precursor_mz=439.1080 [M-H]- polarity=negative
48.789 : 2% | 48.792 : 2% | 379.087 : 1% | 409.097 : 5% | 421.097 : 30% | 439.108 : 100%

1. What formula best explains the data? C21H18ClFN6O2
2. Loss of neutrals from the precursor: H2O (water) to 421.097; CH2O (formaldehyde) to 409.097
3. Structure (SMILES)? Cn1nccc1Nc1nccc(-c2ccn(C(CO)c3ccc(Cl)c(F)c3)c(=O)c2)n1
4. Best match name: Ravoxertinib
5. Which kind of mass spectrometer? Orbitrap ID-X
6. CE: NCE 20%
